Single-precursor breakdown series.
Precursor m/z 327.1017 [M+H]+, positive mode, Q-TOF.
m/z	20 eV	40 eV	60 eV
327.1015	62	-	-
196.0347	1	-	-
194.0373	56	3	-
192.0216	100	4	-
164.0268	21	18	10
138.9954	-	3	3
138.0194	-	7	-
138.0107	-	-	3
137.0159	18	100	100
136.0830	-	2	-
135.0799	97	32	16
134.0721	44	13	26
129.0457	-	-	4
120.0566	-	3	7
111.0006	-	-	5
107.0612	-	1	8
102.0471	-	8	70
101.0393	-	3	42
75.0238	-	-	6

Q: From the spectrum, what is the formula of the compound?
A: C17H15ClN4O
Q: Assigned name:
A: 2-(4-chlorophenyl)-4-({5H,6H,7H,8H-pyrido[3,4-d]pyrimidin-7-yl}methyl)-1,3-oxazole
Q: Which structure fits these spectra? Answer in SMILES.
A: Clc1ccc(-c2nc(CN3CCc4cncnc4C3)co2)cc1
